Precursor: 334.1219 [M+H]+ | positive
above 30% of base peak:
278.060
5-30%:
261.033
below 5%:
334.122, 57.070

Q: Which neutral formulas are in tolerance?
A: C16H19N3O3S (-0.3 ppm), C11H20ClN7OS (+2.3 ppm), C9H19N9OS2 (-2.3 ppm), C17H20NO4P (+4.9 ppm); 33 CHNOPSFCl formulas within 5 ppm
Q: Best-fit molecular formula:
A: C16H19N3O3S
Q: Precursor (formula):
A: C16H20N3O3S+
Q: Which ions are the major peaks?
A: 278.060 C12H12N3O3S+, 261.033 C12H9N2O3S+
Q: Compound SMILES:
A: c1cc(C(=O)Nc2ccc(S(=O)(=O)NC(C)(C)C)cc2)ccn1
Q: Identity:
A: N-[4-(tert-butylsulfamoyl)phenyl]pyridine-4-carboxamide
Q: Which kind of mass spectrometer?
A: Orbitrap ID-X
Q: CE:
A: NCE 15
